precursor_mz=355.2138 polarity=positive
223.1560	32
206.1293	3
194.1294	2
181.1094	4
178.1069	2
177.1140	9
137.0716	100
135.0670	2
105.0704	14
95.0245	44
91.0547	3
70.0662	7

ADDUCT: [M+H]+
CANDIDATE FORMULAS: C14H32Cl2N6 (-0.1 ppm), C17H35FO2S2 (+0.8 ppm), C18H31N2O3P (-2.0 ppm), C20H26N4O2 (+2.7 ppm), C15H27ClN8 (+5.1 ppm); 37 CHNOPSFCl formulas within 10 ppm
FORMULA: C20H26N4O2
FRAGMENTS: 223.1560 C11H19N4O+; 206.1293 C11H16N3O+; 181.1094 C8H13N4O+; 177.1140 C9H13N4+; 137.0716 C7H9N2O+; 105.0704 C8H9+; 95.0245 C4H3N2O+; 70.0662 C4H8N+
GROUPS: amide; benzene ring; pyrrolidine; imidazole
SMILES: CC(C)n1cnc(C(=O)NC2CCN(C(=O)CCc3ccccc3)C2)c1
INSTRUMENT: Bruker timsTOF Pro 2
COLLISION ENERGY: 40 eV
CCS: 181.7
